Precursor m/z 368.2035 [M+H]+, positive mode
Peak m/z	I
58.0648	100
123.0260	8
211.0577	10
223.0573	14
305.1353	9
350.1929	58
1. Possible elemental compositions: C18H29F4NS (+1.5 ppm), C14H29N3O8 (+2.1 ppm), C23H29NOS (-2.1 ppm), C15H27F6NO2 (+4.4 ppm); 19 CHNOPSFCl formulas within 5 ppm
2. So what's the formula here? C23H29NOS
3. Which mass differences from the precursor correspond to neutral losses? H2O (water) to 350.1929
4. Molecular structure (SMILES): CN(C)CC1CCCCC1C1(O)c2ccccc2CSc2ccccc21
5. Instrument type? Orbitrap ID-X
6. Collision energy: 30% (normalized)
